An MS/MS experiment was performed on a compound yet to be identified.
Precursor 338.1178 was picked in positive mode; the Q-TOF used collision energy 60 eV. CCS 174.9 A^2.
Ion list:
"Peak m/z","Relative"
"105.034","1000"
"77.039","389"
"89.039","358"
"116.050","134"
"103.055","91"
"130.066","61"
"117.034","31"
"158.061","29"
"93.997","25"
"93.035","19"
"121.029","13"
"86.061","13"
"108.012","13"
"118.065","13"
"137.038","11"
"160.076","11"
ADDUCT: [M+H]+
FORMULA: C15H19N3O4S
SMILES: CNC(=O)CCN(C)S(=O)(=O)c1nc(C)oc1-c1ccccc1
